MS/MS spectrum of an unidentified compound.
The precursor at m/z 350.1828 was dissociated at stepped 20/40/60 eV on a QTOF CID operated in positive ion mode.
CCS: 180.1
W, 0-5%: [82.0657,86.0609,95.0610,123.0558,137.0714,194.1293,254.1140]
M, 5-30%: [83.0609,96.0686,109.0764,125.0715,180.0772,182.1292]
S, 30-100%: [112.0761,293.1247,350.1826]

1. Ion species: [M+H]+
2. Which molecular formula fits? C16H23N5O4
3. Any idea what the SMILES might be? COCc1cc(C(=O)NCC2OCCN(C)C2c2cncn2C)no1
